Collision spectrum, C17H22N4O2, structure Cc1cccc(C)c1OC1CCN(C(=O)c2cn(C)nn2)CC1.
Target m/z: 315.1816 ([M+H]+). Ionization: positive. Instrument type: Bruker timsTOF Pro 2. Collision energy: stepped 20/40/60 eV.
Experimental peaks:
77.0396 (9, C6H5+), 79.0548 (9, C6H7+), 82.0660 (42, C5H8N+), 84.0452 (100, C4H6NO+), 94.0660 (8, C6H8N+), 103.0550 (8, C8H7+), 105.0707 (37, C8H9+), 109.0767 (9), 110.0355 (24, C4H4N3O+), 122.0969 (6), 135.0811 (19, C9H11O+), 137.1081 (25), 139.0618 (11, C5H7N4O+), 161.0967 (10, C11H13O+), 165.1031 (7), 193.1088 (62, C9H13N4O+), 204.1026 (31, C12H14NO2+), 204.1388 (17, C13H18NO+), 315.1817 (19, C17H23N4O2+)
CCS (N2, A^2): 176.9
